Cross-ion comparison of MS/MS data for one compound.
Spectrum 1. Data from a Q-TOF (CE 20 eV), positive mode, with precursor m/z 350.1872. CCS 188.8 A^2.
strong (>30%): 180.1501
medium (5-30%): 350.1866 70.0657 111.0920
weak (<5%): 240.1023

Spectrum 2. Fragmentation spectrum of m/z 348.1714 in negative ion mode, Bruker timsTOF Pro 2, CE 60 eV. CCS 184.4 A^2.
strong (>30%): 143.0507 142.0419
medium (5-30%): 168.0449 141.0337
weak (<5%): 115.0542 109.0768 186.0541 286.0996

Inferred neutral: 349.1799 from 350.1872 as [M+H]+; 349.1787 from 348.1714 as [M-H]-
1. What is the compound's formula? C21H23N3O2
2. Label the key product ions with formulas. from the [M+H]+ precursor, 240.1023 C15H14NO2+, 180.1501 C10H18N3+, 111.0920 C6H11N2+, 70.0657 C4H8N+
3. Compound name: 2-[2-(1,3,5-trimethyl-1H-pyrazol-4-yl)pyrrolidine-1-carbonyl]naphthalen-1-ol
4. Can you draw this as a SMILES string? N1(C(=O)c2ccc3ccccc3c2O)CCCC1c1c(C)nn(C)c1C
